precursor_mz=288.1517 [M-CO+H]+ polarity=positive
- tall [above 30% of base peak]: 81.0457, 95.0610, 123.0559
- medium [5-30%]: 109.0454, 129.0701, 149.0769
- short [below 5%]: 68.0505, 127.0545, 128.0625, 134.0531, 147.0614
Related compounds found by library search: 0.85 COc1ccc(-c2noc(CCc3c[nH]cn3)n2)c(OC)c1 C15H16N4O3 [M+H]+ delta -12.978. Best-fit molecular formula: C17H21N3OS. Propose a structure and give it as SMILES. CSc1ccccc1C(=O)N1CCCC1c1c(C)n[nH]c1C. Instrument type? Bruker timsTOF Pro 2. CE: 40 eV. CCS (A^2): 176.4.
